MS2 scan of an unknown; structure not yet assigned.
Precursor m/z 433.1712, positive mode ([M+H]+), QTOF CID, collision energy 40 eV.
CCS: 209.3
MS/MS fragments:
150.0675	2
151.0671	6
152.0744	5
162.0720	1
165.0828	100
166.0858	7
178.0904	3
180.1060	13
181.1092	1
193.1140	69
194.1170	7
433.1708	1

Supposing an [M+H]+ ion, M works out to 433.1712 - 1.0073 = 432.1639 Da.
formula_candidates=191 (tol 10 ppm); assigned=C21H25FN4O3S; error=+1.8 ppm; rdbe=11
Which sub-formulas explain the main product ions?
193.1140 C11H14FN2+, loss of C10H12N2O3S
165.0828 C9H10FN2+, loss of C12H16N2O3S
151.0671 C8H8FN2+, loss of C13H18N2O3S
Which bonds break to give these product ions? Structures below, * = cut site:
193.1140 *CN1CCCN(C)c2ccc(F)cc21
165.0828 *N1CCCN(*)c2cc(F)ccc21
Answer: C21H25FN4O3S, C1c2cc(S(N)(=O)=O)ccc2N(C(=O)CN2CCCN(C)c3ccc(F)cc32)C1C
